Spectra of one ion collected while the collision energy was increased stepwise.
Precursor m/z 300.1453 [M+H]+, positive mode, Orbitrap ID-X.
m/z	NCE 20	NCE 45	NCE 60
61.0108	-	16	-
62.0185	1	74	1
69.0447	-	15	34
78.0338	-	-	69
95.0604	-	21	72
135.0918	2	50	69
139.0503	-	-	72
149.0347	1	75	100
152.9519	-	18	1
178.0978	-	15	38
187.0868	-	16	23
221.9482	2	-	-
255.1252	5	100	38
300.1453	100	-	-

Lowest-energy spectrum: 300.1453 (C15H18N5O2+) on top. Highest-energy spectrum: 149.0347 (C7H5N2O2+) on top.
FORMULA: C15H17N5O2
SMILES: NC(=O)c1ccc(C(=O)N2CCCC(c3ncc[nH]3)C2)cn1
